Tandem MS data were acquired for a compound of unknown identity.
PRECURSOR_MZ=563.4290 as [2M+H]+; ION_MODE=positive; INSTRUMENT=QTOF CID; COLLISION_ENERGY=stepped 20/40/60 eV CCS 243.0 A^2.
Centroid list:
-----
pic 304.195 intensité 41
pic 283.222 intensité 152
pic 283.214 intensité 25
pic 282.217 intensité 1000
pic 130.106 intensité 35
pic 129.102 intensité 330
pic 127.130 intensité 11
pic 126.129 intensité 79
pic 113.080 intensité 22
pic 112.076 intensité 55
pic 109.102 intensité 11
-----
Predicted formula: C15H27N3O2. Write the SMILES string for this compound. NC(=O)C1CCN(C(=O)C(N)CC2CCCCC2)CC1.
